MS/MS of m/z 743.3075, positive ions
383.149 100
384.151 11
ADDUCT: [2M+Na]+
FORMULA: C18H21FN4O3
RDBE: 10
INSTRUMENT: Bruker timsTOF Pro 2
COLLISION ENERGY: 60 eV
CCS: 271.0
